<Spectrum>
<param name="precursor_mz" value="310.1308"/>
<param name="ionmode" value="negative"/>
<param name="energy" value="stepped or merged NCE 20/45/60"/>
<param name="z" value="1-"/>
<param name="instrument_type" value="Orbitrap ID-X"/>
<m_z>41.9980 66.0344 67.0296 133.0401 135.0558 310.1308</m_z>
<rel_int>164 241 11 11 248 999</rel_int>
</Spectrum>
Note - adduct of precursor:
[M-H]-
What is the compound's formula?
C16H17N5O2
Key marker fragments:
41.9980 = cyanate
Sum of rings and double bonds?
11
Can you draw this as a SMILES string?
O=C(Nc1cnc(CC2CC2)nc1)c1cc(=O)[nH]c(C2CC2)n1
